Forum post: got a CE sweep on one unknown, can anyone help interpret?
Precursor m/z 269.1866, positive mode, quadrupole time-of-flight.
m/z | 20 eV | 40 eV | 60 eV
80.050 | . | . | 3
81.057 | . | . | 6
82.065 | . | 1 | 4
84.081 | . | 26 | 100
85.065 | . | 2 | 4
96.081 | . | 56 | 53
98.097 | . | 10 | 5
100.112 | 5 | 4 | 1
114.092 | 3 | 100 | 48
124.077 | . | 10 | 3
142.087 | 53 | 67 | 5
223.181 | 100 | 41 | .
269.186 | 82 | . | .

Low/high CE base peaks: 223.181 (C13H23N2O+) / 84.081 (C5H10N+).
adduct: [M+H]+
formula: C14H24N2O3
smiles: CC1(C(=O)O)CCCN1CC(=O)N1CCCCCC1
